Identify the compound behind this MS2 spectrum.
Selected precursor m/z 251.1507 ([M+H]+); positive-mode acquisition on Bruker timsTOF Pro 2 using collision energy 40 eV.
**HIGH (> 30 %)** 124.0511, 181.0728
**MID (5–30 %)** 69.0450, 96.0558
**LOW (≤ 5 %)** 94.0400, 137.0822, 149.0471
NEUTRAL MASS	250.1430
PRECURSOR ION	C12H19N4O2+
FRAGMENTS	181.0728 C7H9N4O2+
FORMULA	C12H18N4O2
CLASS	Imidazopyrimidines
SMILES	CC(C)CCn1cnc2c1c(=O)n(C)c(=O)n2C
NAME	Theophylline, 7-isopentyl-
